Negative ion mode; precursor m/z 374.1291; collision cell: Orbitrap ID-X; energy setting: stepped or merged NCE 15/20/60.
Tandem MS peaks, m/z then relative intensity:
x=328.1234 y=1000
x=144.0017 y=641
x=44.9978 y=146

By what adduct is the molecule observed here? [M+HCOO]-. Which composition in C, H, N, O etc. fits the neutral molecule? C15H21ClFN3O2. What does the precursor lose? CH2O2 (formic acid from the adduct) to 328.1234. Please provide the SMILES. COCCN1CCC(CNC(=O)Nc2ccc(F)c(Cl)c2)C1.
